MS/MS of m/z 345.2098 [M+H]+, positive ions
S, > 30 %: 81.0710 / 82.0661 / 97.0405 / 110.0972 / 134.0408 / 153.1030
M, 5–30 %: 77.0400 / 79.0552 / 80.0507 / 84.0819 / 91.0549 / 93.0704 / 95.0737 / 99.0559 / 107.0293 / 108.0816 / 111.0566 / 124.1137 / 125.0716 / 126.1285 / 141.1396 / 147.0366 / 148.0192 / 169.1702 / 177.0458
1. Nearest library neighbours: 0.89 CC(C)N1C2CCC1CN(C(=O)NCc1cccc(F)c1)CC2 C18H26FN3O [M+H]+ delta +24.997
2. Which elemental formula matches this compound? C19H25FN4O
3. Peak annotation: 153.1030 C8H13N2O+, 134.0408 C8H5FN+, 97.0405 C4H5N2O+
4. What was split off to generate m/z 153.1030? C11H13FN2
5. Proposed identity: N-[(5-cyano-2-fluorophenyl)methyl]-9-(propan-2-yl)-3,9-diazabicyclo[4.2.1]nonane-3-carboxamide
6. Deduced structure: CC(C)N1C2CCC1CN(C(=O)NCc1cc(C#N)ccc1F)CC2
7. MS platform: Bruker timsTOF Pro 2
8. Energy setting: 60 eV
9. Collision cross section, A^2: 176.8
